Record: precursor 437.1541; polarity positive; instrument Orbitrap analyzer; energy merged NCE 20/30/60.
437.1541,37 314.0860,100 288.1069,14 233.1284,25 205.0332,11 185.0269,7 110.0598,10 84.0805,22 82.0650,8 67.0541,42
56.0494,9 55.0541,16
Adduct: [M+H]+
Neutral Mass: 436.1471
Formula: C19H19F3N6O3
Groups: methoxy; urea; benzene ring; pyrrolidine; trifluoromethyl
Smiles: COc1ccccc1NC(=O)N1CCC(COc2ccc3nnc(C(F)(F)F)n3n2)C1
